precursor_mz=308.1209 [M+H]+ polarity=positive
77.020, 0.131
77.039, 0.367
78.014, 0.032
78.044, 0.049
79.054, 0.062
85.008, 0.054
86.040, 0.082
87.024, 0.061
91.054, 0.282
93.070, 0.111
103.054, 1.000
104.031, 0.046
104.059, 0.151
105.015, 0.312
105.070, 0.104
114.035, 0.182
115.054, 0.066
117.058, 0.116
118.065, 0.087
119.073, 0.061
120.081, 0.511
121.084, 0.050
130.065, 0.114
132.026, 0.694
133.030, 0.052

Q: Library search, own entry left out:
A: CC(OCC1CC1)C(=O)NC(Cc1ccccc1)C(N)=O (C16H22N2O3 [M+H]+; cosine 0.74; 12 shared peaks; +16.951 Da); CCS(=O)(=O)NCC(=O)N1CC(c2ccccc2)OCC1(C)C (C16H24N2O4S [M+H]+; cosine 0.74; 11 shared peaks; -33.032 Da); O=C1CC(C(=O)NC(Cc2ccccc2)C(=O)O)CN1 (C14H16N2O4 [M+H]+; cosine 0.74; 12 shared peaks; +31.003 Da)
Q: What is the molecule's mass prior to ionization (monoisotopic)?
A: 307.1132
Q: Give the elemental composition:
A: C15H15F2N3O2
Q: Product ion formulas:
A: 132.026 C5H4F2NO+; 130.065 C9H8N+; 120.081 C8H10N+; 114.035 C5H5FNO+; 103.054 C8H7+; 93.070 C7H9+; 91.054 C7H7+; 77.039 C6H5+
Q: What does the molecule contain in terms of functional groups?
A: lactam, tertiary amine, benzene ring, piperazine
Q: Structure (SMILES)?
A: O=C1CN(Cc2ncoc2C(F)F)C(c2ccccc2)CN1
Q: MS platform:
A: Bruker timsTOF Pro 2
Q: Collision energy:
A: 60 eV
Q: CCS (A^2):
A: 165.7
